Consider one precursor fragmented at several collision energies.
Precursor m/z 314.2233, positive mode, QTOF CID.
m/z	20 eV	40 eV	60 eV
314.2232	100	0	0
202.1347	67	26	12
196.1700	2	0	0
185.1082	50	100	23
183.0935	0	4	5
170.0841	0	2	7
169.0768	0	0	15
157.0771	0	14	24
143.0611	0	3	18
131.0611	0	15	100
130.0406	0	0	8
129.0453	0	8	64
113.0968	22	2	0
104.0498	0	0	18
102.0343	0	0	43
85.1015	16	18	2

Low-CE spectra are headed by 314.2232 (C19H28N3O+); high-CE spectra are headed by 131.0611 (C8H7N2+).
Question: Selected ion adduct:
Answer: [M+H]+
Question: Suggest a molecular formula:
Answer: C19H27N3O
Question: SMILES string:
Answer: C(CC)(CC)CC(=O)NC1CCN(c2ccc(C#N)cc2)CC1
